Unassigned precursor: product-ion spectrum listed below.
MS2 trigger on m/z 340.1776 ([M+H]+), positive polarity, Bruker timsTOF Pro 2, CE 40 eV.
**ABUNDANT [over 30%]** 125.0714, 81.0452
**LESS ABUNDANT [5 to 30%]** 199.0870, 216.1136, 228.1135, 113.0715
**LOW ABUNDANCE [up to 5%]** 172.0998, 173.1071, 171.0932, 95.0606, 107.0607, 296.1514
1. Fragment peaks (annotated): 228.1135 C13H14N3O+, 216.1136 C12H14N3O+, 199.0870 C12H11N2O+, 125.0714 C6H9N2O+, 81.0452 C4H5N2+
2. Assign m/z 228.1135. C13H14N3O+
3. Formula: C18H21N5O2
4. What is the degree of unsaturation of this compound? 11
5. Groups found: amide; alcohol; benzene ring; pyrazole
6. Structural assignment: Cc1cc(C)n(-c2ccc(C(=O)NCc3cnn(CCO)c3)cc2)n1
